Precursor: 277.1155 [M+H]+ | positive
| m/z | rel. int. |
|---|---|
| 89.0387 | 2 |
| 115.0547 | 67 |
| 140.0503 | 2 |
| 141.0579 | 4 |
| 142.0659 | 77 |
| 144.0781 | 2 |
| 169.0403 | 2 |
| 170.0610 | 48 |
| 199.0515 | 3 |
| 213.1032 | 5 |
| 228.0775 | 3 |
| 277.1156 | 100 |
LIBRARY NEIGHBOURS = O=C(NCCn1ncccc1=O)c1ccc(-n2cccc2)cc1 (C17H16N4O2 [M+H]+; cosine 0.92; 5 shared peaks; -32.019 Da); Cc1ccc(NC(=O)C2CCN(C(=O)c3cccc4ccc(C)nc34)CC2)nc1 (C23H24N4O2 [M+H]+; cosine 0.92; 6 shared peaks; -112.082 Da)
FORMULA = C15H14F2N2O
NAME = N-(3,3-difluorocyclobutyl)-2-methylquinoline-3-carboxamide
SMILES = Cc1nc2ccccc2cc1C(=O)NC1CC(F)(F)C1
INSTRUMENT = Bruker timsTOF Pro 2
COLLISION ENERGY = stepped 20/40/60 eV
CCS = 163.8
